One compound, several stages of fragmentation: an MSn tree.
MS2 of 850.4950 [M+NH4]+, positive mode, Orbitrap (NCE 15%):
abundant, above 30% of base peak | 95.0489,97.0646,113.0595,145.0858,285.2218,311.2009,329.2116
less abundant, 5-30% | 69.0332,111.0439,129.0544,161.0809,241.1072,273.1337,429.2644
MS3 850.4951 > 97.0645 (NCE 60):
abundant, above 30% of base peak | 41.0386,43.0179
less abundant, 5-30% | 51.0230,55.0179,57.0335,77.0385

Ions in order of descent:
C45H72NO14+ -(C39H63NO13)-> C6H9O+
{"formula": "C45H68O14", "class": "Steroids and steroid derivatives / Steroid esters", "smiles": "CC=C(C)C(=O)OC1C2C3(C)CCC(OC4CC(OC)C(OC5OC(C)C(O)C(OC)C5O)C(C)O4)CC3CCC23OC32CCC(C(C)=O)C2(C)C1OC(=O)C(C)=CC", "name": "Marsdenoside B", "reported_from": "Marsdenia tenacissima"}
